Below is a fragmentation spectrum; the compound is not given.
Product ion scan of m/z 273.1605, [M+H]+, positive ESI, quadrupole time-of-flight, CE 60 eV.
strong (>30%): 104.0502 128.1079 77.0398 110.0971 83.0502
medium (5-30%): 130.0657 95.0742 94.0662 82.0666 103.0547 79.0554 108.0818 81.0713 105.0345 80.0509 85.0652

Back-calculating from [M+H]+, 273.1605 - 1.0073 yields a neutral mass of 272.1532 Da.
Against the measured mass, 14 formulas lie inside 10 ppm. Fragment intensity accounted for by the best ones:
C9H20N8S +0.2 ppm, 69%
C13H21FN2O3 -1.5 ppm, 68%
C16H20N2O2 +2.7 ppm, 100%
C9H17FN8O +8.4 ppm, 95%
C13H24N2O2S -9.6 ppm, 68%
On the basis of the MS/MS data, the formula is C16H20N2O2 (+2.7 ppm; 8 rings and double bonds).
Top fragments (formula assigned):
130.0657 C9H8N+, loss of C7H13NO2
128.1079 C7H14NO+, loss of C9H7NO
110.0971 C7H12N+, loss of C9H9NO2
95.0742 C6H9N+, loss of C10H12NO2
94.0662 C6H8N+, loss of C10H13NO2
83.0502 C5H7O+, loss of C11H14N2O
82.0666 C5H8N+, loss of C11H13NO2
79.0554 C6H7+, loss of C10H14N2O2
77.0398 C6H5+, loss of C10H16N2O2; phenyl
Fragment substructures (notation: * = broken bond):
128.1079 *CN1CCC(CO)CC1
110.0971 *CC1CCN(C*)CC1
82.0666 *C1CCN(*)CC1
79.0554 *c1ccccc1
Identified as OCC1CCN(Cc2cc(-c3ccccc3)no2)CC1 (molecular formula C16H20N2O2).
